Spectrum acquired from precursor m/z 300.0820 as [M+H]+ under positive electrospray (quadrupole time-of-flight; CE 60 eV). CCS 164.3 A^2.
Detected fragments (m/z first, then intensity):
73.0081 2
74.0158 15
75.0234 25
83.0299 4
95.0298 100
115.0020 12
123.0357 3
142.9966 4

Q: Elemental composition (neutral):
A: C12H14FN3O3S
Q: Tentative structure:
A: CC(C)(C)c1nc(NS(=O)(=O)c2cccc(F)c2)no1
